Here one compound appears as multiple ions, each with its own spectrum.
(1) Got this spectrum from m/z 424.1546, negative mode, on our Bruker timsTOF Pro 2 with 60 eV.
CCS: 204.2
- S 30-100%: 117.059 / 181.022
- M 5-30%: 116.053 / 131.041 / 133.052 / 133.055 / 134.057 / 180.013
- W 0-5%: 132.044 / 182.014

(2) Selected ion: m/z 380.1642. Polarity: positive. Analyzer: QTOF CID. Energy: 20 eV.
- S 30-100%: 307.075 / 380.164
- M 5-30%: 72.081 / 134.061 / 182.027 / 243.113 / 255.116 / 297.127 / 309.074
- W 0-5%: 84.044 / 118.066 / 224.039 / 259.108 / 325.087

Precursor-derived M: 379.1564 from 424.1546 as [M+HCOO]-; 379.1569 from 380.1642 as [M+H]+.
Formula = C18H25N3O4S
Fragments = from the [M+H]+ precursor, 307.075 C14H15N2O4S+, 255.116 C12H19N2O2S+, 243.113 C14H15N2O2+, 134.061 C8H8NO+, 72.081 C4H10N+
Smiles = CCN(CC)S(=O)(=O)c1ccc2c(c1)CCN2C(=O)CC1CCC(=O)N1
Name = N,N-diethyl-1-[2-(5-oxopyrrolidin-2-yl)acetyl]-2,3-dihydro-1H-indole-5-sulfonamide
